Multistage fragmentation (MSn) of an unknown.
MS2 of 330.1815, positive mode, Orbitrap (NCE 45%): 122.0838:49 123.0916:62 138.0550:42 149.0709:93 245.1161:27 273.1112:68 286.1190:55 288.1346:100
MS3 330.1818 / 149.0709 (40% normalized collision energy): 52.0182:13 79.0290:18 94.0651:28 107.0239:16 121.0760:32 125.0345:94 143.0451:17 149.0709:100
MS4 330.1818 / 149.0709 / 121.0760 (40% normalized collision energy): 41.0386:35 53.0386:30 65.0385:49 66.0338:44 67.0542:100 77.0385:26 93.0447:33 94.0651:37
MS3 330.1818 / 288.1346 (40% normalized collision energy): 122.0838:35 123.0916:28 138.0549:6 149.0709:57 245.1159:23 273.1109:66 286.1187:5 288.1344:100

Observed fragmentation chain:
C18H24N3O3+, minus C10H15NO2 gives C8H9N2O+, minus CO gives C7H9N2+
C18H24N3O3+, minus C3H6 gives C15H18N3O3+
1. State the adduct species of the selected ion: [M+H]+
2. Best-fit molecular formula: C18H23N3O3
3. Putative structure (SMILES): c1cc(NC(=O)c2cnc3n2CCCC3)cc(OC(C)C)c1OC
